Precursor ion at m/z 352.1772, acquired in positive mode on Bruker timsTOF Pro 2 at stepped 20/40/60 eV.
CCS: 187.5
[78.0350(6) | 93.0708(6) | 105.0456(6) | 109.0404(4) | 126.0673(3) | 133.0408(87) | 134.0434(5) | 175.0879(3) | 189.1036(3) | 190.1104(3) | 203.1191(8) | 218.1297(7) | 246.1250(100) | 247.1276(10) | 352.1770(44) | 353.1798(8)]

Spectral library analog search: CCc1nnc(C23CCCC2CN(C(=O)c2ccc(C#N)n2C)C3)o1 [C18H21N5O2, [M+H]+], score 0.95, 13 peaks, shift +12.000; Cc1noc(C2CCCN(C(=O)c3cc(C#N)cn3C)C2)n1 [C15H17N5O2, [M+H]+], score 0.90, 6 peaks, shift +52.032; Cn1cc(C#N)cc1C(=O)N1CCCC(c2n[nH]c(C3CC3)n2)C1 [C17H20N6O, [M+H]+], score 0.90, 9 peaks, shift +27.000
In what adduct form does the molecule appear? [M+H]+
How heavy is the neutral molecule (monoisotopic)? 351.1695
Anyone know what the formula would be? C19H21N5O2
Which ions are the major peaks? 246.1250 C13H16N3O2+; 218.1297 C12H16N3O+; 203.1191 C12H15N2O+; 133.0408 C7H5N2O+; 78.0350 C5H4N+
Structure, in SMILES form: Cn1c(C#N)ccc1C(=O)N1CC2CCCC2(c2nnc(C3CC3)o2)C1
